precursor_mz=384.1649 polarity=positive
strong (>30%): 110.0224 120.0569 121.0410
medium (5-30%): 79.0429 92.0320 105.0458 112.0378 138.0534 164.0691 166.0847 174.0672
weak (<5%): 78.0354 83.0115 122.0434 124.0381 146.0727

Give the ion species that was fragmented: [M+H]+. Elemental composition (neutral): C17H20F3N5O2. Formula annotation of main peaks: 166.0847 C7H11F3N+; 138.0534 C5H7F3N+; 112.0378 C3H5F3N+; 110.0224 C3H3F3N+; 92.0320 C3H4F2N+. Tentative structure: O=C(CCc1nc(-c2ccncc2)no1)NC1CCN(CC(F)(F)F)CC1. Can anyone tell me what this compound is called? 3-[3-(pyridin-4-yl)-1,2,4-oxadiazol-5-yl]-N-[1-(2,2,2-trifluoroethyl)piperidin-4-yl]propanamide. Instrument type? Bruker timsTOF Pro 2. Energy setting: 60 eV. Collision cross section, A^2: 183.3.
